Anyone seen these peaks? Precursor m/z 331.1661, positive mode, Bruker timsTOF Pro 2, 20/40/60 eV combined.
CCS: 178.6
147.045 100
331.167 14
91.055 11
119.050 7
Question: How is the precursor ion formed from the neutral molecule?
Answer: [M+H]+
Question: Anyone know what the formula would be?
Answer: C18H22N2O4
Question: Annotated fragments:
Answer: 147.045 C9H7O2+; 119.050 C8H7O+; 91.055 C7H7+
Question: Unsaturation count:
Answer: 9
Question: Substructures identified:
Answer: amide; benzene ring; pyrrolidine
Question: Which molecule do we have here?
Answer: (3aR,7aR)-2-(2,3-dihydro-1-benzofuran-5-carbonyl)-N-methyl-octahydropyrano[3,4-c]pyrrole-7a-carboxamide
Question: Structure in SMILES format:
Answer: CNC(=O)C12CCOCC1CN(C(=O)c1ccc3c(c1)CCO3)C2
